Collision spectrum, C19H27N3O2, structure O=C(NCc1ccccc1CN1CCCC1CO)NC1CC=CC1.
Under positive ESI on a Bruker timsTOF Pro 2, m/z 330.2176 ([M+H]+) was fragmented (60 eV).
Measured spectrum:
{77.0388, 233} = C6H5+; {79.0544, 29} = C6H7+; {91.0547, 805} = C7H7+; {93.0704, 829} = C7H9+; {100.0762, 26} = C5H10NO+; {103.0547, 61} = C8H7+; {105.0704, 273} = C8H9+; {117.0580, 147} = C8H7N+; {118.0655, 308} = C8H8N+; {119.0511, 253} = C8H7O+; {120.0813, 1000} = C8H10N+; {128.0499, 81} = C9H6N+; {146.0603, 382} = C9H8NO+
CCS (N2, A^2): 179.7
